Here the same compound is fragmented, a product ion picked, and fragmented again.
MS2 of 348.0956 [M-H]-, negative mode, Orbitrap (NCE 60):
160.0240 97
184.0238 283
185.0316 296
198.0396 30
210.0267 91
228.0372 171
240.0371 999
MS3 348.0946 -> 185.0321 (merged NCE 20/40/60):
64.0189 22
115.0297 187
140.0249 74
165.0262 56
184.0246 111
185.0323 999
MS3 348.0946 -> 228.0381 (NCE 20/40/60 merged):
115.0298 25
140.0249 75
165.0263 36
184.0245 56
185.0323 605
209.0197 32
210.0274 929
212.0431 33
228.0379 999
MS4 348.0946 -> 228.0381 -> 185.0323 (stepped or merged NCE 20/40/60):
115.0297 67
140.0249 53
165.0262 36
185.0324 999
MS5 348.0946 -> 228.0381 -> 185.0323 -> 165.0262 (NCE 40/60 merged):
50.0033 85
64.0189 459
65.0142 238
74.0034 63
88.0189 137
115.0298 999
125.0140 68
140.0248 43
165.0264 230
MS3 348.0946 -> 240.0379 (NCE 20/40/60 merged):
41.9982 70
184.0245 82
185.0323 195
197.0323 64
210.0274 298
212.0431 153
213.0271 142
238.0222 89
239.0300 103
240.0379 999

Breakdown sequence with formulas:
C17H13F3N3O2- -(C9H9NO2)-> C8H4F3N2-
formula	C17H14F3N3O2
smiles	c1c(C(=O)NCCc2ccc(O)cc2)ccc2nc(C(F)(F)F)[nH]c12
name	N-[2-(4-hydroxyphenyl)ethyl]-2-(trifluoromethyl)-1H-benzimidazole-6-carboxamide
